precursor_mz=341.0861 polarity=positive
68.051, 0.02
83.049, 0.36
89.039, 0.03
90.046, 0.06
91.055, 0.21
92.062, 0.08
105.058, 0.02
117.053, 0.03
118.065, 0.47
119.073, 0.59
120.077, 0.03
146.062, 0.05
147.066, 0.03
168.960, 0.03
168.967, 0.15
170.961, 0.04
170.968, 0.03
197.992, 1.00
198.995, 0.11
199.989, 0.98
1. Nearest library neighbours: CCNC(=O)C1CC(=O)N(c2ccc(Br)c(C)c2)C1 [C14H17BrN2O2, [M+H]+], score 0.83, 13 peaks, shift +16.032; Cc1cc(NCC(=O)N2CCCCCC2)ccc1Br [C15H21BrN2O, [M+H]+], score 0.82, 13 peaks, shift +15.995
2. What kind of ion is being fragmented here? [M+H]+
3. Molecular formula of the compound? C15H21BrN2O2
4. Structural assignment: Cc1cc(Br)ccc1NC(=O)CN(C)CC1CCOC1
5. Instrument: Bruker timsTOF Pro 2
6. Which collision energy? 60 eV
7. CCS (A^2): 175.9
